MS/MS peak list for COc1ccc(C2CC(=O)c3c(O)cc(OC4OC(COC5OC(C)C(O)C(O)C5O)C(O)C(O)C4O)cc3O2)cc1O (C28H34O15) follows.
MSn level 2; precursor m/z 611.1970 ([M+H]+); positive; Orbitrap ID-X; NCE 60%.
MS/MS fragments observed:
MAJOR, >30%: 153.0181 [C7H5O4+], 177.0548 [C10H9O3+] | MODERATE, 5-30%: 67.0176 [C4H3O+], 71.0489 [C4H7O+], 85.0281 [C4H5O2+], 163.0390 [C9H7O3+], 171.0289 [C7H7O5+], 179.0340 [C9H7O4+], 195.0288 [C9H7O5+] | MINOR, <5%: 57.0333 [C3H5O+], 117.0333 [C8H5O+], 137.0597 [C8H9O2+], 145.0283 [C9H5O2+], 149.0596 [C9H9O2+], 151.0752 [C9H11O2+], 165.0184 [C8H5O4+]
